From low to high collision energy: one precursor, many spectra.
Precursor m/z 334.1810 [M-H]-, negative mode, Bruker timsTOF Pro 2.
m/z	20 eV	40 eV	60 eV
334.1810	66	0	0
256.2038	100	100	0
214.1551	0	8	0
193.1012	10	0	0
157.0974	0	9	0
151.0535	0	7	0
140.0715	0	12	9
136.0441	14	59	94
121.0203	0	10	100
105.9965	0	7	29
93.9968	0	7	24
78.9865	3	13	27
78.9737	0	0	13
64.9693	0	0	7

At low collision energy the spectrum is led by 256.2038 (C13H26N3O2-); at high energy, 121.0203 (C3H7NO2S-) takes over.
Main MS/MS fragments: 256.2038 C13H26N3O2-, 193.1012 C7H17N2O2S-, 140.0715 C7H10NO2-, 136.0441 C4H10NO2S-, 121.0203 C3H7NO2S-, 105.9965 C2H4NO2S-, 93.9968 CH4NO2S-, 78.9865 CH3O2S-
Formula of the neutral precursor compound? C14H29N3O4S
Annotation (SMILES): CC(C)N(CCCNC(=O)CNC(=O)C(C)(C)C)S(C)(=O)=O
